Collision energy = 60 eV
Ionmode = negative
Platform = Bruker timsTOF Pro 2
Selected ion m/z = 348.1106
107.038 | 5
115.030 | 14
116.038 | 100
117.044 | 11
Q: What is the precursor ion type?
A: [M-H]-
Q: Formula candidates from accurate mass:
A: C18H15N5O3 (+1.1 ppm), C13H24ClF3NO2P (-1.9 ppm), C15H16FN5O4 (-2.2 ppm), C9H22Cl2FN7O2 (-5.0 ppm), C12H19F4NO6 (+8.7 ppm); 77 CHNOPSFCl formulas within 10 ppm
Q: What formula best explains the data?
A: C18H15N5O3
Q: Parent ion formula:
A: C18H14N5O3-
Q: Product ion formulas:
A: 116.038 C7H4N2-; 115.030 C7H3N2-
Q: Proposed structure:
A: Cc1nnc(COc2ccc(NC(=O)c3ccc4[nH]cnc4c3)cc2)o1
